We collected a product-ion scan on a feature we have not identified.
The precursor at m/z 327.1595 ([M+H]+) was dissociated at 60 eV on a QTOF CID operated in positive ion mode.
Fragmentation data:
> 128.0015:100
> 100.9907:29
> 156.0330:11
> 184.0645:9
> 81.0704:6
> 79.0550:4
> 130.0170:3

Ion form [M+H]+; neutral M computed as 327.1595 - 1.0073 = 326.1522.
Elemental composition C15H23ClN4O2 (+3.9 ppm, RDBE 6), picked from 44 formulas within 10 ppm.
Formulas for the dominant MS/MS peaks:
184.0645 C8H11ClN3+, loss of C7H13NO2
156.0330 C6H7ClN3+, loss of C9H17NO2
128.0015 C4H3ClN3+, loss of C11H21NO2
81.0704 C6H9+, loss of C9H15ClN4O2
79.0550 C6H7+, loss of C9H17ClN4O2
Putative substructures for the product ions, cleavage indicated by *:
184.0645 *c1nc(N(CC)CC)ncc1Cl
81.0704 *C1CCC(*)CC1
79.0550 *C1CCC(*)CC1
So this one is 5-chloro-2-(diethylamino)-N-(4-hydroxycyclohexyl)pyrimidine-4-carboxamide, C15H23ClN4O2, with SMILES CCN(CC)c1ncc(Cl)c(C(=O)NC2CCC(O)CC2)n1.
